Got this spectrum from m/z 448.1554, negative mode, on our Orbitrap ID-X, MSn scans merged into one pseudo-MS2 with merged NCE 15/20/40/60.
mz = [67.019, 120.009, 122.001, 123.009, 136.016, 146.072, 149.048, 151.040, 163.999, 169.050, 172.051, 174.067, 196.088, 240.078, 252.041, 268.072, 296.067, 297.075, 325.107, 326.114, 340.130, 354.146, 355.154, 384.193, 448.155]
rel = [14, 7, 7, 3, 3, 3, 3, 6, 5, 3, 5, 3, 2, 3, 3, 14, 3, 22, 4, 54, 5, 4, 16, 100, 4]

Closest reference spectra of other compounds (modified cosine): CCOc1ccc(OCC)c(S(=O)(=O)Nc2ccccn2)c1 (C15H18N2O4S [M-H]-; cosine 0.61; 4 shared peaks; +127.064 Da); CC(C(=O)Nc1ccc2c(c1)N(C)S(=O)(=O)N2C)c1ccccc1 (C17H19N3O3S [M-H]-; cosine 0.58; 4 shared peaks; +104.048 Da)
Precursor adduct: [M-H]-
Which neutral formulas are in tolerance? C21H33ClFNO2S2 (+0.3 ppm), C21H27N3O6S (+1.4 ppm), C15H26ClFN9O2P (+1.6 ppm), C24H32ClNOS2 (+2.9 ppm); 100 CHNOPSFCl formulas within 5 ppm
Assigned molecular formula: C21H27N3O6S
Label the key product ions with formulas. 384.193 C21H26N3O4-; 354.146 C19H20N3O4-; 174.067 C9H8N3O-
Which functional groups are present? amide; aniline nitrogen; sulfonamide; benzene ring
Structural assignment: CCOc1cc(C(=O)Nc2ccc3c(c2)N(C)S(=O)(=O)N3C)cc(OCC)c1OCC
